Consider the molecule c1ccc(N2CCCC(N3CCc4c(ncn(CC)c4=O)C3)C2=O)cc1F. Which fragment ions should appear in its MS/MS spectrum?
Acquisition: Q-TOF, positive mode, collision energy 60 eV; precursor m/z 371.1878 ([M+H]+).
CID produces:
(164.087, 100) "C10H11FN+"; (150.067, 64) "C7H8N3O+"; (122.041, 43) "C7H5FN+"; (107.061, 38) "C6H7N2+"; (161.108, 32) "C10H13N2+"; (135.054, 32) "C7H7N2O+"; (232.145, 27); (124.057, 26) "C7H7FN+"
CCS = 192.6
